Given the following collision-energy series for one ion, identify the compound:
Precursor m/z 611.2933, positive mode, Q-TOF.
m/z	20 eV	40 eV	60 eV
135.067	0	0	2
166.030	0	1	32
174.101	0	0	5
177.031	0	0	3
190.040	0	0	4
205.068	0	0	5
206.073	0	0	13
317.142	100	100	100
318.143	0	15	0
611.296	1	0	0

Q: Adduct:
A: [2M+Na]+
Q: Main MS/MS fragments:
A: 317.142 C14H22N4NaOS+, 206.073 C8H13N3NaS+, 166.030 C6H9NNaOS+
Q: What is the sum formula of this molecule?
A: C14H22N4OS
Q: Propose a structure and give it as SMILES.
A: CC(C)c1nnc(SC2CCCCNC2=O)n1C1CC1
